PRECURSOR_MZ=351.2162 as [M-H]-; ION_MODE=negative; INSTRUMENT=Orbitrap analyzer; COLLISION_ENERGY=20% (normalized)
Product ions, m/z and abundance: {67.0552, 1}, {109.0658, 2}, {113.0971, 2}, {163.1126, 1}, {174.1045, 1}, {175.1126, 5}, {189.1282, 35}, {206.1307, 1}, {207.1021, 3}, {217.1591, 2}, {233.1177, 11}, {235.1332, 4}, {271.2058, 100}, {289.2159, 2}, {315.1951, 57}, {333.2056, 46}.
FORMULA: C20H32O5
SMILES: CCCCCC(O)C=CC1C(O)CC(=O)C1CC=CCCCC(=O)O
NAME: Prostaglandin E2
REPORTED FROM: Larix sibirica, Populus candicans, Populus balsamifera, Populus alba and others
